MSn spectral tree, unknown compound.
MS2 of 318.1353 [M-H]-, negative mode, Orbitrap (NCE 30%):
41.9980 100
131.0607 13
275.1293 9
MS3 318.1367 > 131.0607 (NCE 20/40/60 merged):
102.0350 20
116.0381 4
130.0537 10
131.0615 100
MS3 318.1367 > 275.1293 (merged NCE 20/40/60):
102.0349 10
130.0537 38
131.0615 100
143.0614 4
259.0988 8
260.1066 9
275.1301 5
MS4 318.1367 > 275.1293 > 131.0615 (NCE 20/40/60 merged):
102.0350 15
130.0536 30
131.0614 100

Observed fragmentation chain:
C18H16N5O- -(C10H9N3O)-> C8H7N2-
C18H16N5O- -(CHNO)-> C17H15N4- -(C9H8N2)-> C8H7N2-
Question: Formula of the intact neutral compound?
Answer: C18H17N5O
Question: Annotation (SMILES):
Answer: Cc1nc2ccccc2n1Cc1nc2ccccc2n1CC(N)=O
